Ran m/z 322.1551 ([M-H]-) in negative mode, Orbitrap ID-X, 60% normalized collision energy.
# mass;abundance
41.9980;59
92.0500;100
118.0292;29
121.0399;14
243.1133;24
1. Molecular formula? C19H21N3O2
2. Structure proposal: n1cccc(C(=O)Nc2cccc(C(=O)NC3CCCCC3)c2)c1
